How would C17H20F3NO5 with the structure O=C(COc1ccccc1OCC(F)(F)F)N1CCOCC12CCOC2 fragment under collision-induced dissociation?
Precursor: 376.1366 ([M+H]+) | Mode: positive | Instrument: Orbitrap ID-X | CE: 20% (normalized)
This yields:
+ [<5%]:
112.0755 [C6H10NO+] 126.0910 [C7H12NO+] 156.0653 [C7H10NO3+] 156.1018 [C8H14NO2+]
++ [5-30%]:
83.0490 [C5H7O+] 113.0834 [C6H11NO+] 141.0783 [C7H11NO2+] 144.1017 [C7H14NO2+] 276.0840 [C12H13F3NO3+] 294.0947 [C12H15F3NO4+]
+++ [>30%]:
185.1045 [C9H15NO3+] 376.1358 [C17H21F3NO5+]
